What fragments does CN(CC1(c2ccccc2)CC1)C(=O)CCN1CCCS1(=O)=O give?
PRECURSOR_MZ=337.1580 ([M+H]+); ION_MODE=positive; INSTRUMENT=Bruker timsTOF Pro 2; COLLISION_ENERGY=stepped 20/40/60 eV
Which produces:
(207.0806,100)
(134.0279,83) = C4H8NO2S+
(131.0864,82) = C10H11+
(337.1594,67) = C17H25N2O3S+
(91.0549,50) = C7H7+
(103.0548,42) = C8H7+
(162.1285,42) = C11H16N+
(116.0625,12) = C9H8+
